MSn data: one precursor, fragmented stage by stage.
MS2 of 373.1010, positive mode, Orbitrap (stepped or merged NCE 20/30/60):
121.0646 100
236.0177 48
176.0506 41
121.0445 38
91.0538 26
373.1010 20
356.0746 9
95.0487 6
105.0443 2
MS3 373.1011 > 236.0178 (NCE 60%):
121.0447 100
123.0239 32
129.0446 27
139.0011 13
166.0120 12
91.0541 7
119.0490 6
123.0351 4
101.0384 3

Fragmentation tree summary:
C19H18FN2O3S+ -(C8H11NO)-> C11H7FNO2S+
Adduct: [M+H]+
Formula: C19H17FN2O3S
Smiles: COc1cccc(CNC(=O)CSc2ncc(-c3ccc(F)cc3)o2)c1
